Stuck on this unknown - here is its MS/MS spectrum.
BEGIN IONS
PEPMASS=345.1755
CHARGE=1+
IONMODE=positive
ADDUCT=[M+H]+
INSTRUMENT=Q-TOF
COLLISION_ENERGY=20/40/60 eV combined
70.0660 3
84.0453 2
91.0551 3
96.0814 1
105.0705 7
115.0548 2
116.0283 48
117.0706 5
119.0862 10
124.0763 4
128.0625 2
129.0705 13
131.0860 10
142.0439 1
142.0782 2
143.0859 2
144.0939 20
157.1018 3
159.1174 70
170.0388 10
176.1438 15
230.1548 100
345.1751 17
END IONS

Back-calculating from [M+H]+, 345.1755 - 1.0073 yields a neutral mass of 344.1682 Da.
Taking C18H24N4OS from the 49 candidates at 10 ppm (+3.3 ppm error, RDBE 9).
Diagnostic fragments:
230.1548 C15H20NO+, loss of C3H5N3S
176.1438 C12H18N+, loss of C6H7N3OS
159.1174 C12H15+, loss of C6H10N4OS
144.0939 C11H12+, loss of C7H13N4OS
131.0860 C10H11+, loss of C8H14N4OS
129.0705 C10H9+, loss of C8H16N4OS
116.0283 C3H6N3S+, loss of C15H19NO
Give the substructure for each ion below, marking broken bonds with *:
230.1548 *CCC(=O)N1CCCC1c1cc(C)cc(C)c1
176.1438 *N1CCCC1c1cc(C)cc(C)c1
159.1174 *CCCC(*)c1cc(C)cc(C)c1
144.0939 *CCC(*)c1cc(C)cc(C)c1
What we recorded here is 1-[2-(3,5-dimethylphenyl)pyrrolidin-1-yl]-3-[(5-methyl-4H-1,2,4-triazol-3-yl)sulfanyl]propan-1-one, with formula C18H24N4OS and SMILES Cc1cc(C)cc(C2CCCN2C(=O)CCSc2nnc(C)[nH]2)c1.
